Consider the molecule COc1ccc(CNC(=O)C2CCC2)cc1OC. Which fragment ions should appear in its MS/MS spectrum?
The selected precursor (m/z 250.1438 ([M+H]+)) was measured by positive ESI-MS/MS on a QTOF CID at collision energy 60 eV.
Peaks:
intense, 30-100%: m/z 77.0387 [C6H5+], 79.0550 [C6H7+], 105.0346 [C7H5O+], 107.0496 [C7H7O+]
moderate, 5-30%: m/z 78.0470 [C6H6+], 90.0457 [C7H6+], 91.0527, 108.0584 [C7H8O+]
